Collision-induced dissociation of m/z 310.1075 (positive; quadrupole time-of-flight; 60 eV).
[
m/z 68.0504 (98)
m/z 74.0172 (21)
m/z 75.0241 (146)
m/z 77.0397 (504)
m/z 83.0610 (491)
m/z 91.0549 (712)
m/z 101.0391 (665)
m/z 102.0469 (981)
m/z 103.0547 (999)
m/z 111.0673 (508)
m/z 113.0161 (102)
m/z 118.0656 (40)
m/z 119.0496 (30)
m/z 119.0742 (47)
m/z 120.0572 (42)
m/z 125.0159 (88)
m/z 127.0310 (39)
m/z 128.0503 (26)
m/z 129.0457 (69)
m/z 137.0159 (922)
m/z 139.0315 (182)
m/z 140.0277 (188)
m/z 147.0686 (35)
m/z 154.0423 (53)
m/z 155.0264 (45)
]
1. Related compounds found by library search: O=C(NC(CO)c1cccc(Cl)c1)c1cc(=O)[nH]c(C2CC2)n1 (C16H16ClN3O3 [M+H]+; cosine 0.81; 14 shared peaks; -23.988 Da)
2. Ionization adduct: [M+H]+
3. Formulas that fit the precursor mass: C13H16ClN5O2 (+3.1 ppm), C15H16FNO5 (-3.3 ppm), C6H18F3N7S2 (-4.8 ppm), C10H20ClN5O2S (-7.8 ppm), C10H17ClF5N3 (-9.4 ppm); 48 CHNOPSFCl formulas within 10 ppm
4. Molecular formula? C13H16ClN5O2
5. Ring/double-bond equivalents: 8
6. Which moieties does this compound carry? amide, alcohol, benzene ring, aryl chloride
7. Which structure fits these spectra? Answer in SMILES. CC(C)(NC(=O)C(O)Cc1ccccc1Cl)c1nnn[nH]1
